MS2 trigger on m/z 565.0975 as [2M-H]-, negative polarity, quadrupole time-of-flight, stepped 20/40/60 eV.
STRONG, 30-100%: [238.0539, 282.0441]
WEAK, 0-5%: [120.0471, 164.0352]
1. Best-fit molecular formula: C12H13NO5S
2. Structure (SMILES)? O=C(O)c1ccc(C(=O)NC2CCS(=O)(=O)C2)cc1
